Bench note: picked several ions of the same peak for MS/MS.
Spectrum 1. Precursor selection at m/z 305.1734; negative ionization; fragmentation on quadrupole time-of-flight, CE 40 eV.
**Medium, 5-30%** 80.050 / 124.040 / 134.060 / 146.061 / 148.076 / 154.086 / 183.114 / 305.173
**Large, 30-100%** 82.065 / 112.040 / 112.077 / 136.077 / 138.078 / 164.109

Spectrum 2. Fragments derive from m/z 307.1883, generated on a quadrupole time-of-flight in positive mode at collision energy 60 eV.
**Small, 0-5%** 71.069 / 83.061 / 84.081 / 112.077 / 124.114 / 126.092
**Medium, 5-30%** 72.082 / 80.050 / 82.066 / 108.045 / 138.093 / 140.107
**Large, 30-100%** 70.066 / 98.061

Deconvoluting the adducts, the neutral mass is 306.1807 from 305.1734 as [M-H]-; 306.1810 from 307.1883 as [M+H]+.
1. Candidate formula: C14H22N6O2
2. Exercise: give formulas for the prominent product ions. from the [M-H]- precursor, 164.109 C10H14NO-, 138.078 C5H8N5-, 112.077 C6H10NO-, 112.040 C5H6NO2-, 82.065 C5H8N-
3. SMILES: CC(C)N1CC(C(=O)N2CCCC2c2nnn[nH]2)CCC1=O
